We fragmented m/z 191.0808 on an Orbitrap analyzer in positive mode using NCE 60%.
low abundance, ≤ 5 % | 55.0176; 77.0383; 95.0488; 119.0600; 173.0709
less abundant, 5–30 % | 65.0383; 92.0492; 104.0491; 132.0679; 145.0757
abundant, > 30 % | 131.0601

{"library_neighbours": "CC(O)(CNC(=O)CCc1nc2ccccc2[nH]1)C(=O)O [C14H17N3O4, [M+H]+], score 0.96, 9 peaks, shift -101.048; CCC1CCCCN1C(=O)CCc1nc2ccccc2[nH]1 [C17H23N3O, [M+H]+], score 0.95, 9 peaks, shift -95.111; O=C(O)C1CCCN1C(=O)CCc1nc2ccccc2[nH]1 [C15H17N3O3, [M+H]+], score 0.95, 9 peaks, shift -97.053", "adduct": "[M+H]+", "candidate_formulas": "C5H11ClN6 (+0.8 ppm), C5H10F4N2O (+3.1 ppm), C10H10N2O2 (-3.7 ppm)", "formula": "C10H10N2O2", "fragments": "145.0757 C9H9N2+; 132.0679 C8H8N2+; 131.0601 C8H7N2+", "class": "Organoheterocyclic compounds / Benzimidazoles", "name": "Procodazole", "smiles": "O=C(O)CCc1nc2ccccc2[nH]1"}
